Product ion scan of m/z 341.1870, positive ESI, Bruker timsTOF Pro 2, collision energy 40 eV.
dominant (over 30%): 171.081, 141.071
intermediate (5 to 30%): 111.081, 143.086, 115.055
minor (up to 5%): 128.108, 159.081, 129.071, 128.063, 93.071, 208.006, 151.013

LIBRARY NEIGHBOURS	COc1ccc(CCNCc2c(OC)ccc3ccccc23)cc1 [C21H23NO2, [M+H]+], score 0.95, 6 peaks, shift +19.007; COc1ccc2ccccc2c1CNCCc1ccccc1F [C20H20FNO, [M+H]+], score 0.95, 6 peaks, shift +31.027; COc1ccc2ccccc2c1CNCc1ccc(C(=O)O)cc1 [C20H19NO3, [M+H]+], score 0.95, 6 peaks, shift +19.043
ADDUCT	[M+H]+
FORMULA	C20H24N2O3
GROUPS	methoxy; urea; benzene ring
SMILES	c1cc2ccccc2c(CNC(=O)NC2CC3OCCCC23)c1OC
